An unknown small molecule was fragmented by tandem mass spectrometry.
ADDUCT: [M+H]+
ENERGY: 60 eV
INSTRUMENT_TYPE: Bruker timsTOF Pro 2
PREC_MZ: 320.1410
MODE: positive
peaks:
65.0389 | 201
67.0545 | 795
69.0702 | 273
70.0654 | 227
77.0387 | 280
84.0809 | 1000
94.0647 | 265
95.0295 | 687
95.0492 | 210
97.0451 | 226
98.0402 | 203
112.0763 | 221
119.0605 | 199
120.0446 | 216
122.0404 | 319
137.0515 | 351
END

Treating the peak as [M+H]+ leaves a neutral of 320.1410 - 1.0073 = 319.1337 Da.
Mass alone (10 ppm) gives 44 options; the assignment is C16H18FN3O3, error +1.6 ppm, RDBE 9.
Candidate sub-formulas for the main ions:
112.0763 C6H10NO+, loss of C10H9FN2O2
97.0451 C6H6F+, loss of C10H13N3O3
95.0295 C6H4F+, loss of C10H15N3O3
94.0647 C6H8N+, loss of C10H11FN2O3
84.0809 C5H10N+, loss of C11H9FN2O3
77.0387 C6H5+, loss of C10H14FN3O3; phenyl
70.0654 C4H8N+, loss of C12H11FN2O3
69.0702 C5H9+, loss of C11H10FN3O3
67.0545 C5H7+, loss of C11H12FN3O3
Fragment-to-structure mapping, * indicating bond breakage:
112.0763 *C1CCCCC(=O)N1
97.0451 *c1ccccc1F
95.0295 *c1ccccc1F
77.0387 *c1ccccc1*
The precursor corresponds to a C16H18FN3O3 species with structure O=C1CCCCC(Cc2nc(COc3ccccc3F)no2)N1.
